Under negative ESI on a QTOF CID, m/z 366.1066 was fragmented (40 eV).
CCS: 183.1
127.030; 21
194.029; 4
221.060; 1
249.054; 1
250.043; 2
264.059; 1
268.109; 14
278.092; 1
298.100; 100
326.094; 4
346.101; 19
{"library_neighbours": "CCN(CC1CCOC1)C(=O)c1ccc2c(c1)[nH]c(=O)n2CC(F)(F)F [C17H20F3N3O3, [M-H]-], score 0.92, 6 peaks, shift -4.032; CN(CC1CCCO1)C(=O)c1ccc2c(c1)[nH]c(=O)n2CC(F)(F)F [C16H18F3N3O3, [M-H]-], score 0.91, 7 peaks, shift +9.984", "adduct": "[M-H]-", "neutral_mass": "367.1144", "formula": "C17H16F3N3O3", "fragments": "346.101 C17H14F2N3O3-, 298.100 C16H13FN3O2-, 268.109 C15H14N3O2-, 194.029 C9H4F2N2O-, 127.030 C8H3N2-", "groups": "amide; benzene ring; furan; imidazole; trifluoromethyl", "smiles": "CCN(Cc1ccoc1)C(=O)c1ccc2[nH]c(=O)n(CC(F)(F)F)c2c1", "name": "N-ethyl-N-[(furan-3-yl)methyl]-2-oxo-3-(2,2,2-trifluoroethyl)-2,3-dihydro-1H-1,3-benzodiazole-5-carboxamide"}
